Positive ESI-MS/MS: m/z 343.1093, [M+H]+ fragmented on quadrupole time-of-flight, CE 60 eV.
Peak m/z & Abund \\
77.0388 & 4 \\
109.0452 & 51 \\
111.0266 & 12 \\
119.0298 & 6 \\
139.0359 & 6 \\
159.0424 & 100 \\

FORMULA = C16H17F3N2OS
SMILES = CN(Cc1ccc(C(F)(F)F)cc1)C(=O)NCCc1cccs1
NAME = 1-methyl-3-[2-(thiophen-2-yl)ethyl]-1-{[4-(trifluoromethyl)phenyl]methyl}urea
